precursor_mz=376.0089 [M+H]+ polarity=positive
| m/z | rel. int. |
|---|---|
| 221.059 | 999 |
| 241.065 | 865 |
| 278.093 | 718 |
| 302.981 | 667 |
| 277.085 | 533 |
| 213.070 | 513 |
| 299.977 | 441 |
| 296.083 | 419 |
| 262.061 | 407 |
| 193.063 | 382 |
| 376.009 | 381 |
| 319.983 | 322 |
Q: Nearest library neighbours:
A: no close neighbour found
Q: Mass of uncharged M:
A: 375.0019
Q: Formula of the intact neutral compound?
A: C16H11BrFN3O2
Q: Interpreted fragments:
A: 299.977 C13H7BrN3O+, 278.093 C16H12N3O2+, 277.085 C16H11N3O2+
Q: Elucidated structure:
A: Fc1c(Br)cccc1Nc1ncnc2cc3c(cc12)OCCO3
Q: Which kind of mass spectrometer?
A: Orbitrap ID-X
Q: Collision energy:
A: 60% (normalized)
